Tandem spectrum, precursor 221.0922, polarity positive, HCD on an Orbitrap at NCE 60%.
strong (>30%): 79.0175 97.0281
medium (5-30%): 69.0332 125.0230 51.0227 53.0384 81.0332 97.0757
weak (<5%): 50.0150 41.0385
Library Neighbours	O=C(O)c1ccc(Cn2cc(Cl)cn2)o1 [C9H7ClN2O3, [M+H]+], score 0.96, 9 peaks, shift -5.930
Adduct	[M+H]+
Candidate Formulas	C11H12N2O3 (+0.6 ppm), C9H14F2N2S (+1.6 ppm), C6H13ClN6O (+4.5 ppm), C8H13FN2O4 (-4.6 ppm)
Formula	C11H12N2O3
Fragments	97.0281 C5H5O2+; 79.0175 C5H3O+; 69.0332 C4H5O+
Smiles	Cc1cc(C)n(Cc2ccc(C(=O)O)o2)n1
